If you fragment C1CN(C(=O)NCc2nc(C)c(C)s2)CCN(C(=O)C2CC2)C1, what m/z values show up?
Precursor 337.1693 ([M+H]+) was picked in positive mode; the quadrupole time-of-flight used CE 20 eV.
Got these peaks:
major, above 30% of base peak: m/z 169.043 [C7H9N2OS+]	169.134 [C9H17N2O+]	337.170 [C16H25N4O2S+]
moderate, 5-30%: m/z 126.038 [C6H8NS+]
minor, below 5%: m/z 126.092 [C7H12NO+]
Ion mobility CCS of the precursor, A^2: 172.2
